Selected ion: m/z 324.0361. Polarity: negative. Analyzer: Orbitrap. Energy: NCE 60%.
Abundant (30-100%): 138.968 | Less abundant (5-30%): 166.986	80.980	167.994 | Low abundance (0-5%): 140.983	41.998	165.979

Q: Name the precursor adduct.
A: [M-H]-
Q: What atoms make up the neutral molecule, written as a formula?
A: C14H15NO4S2
Q: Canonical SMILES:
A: C(=O)(NCc1c(C(=O)O)sc2ccsc12)C1CCCCO1
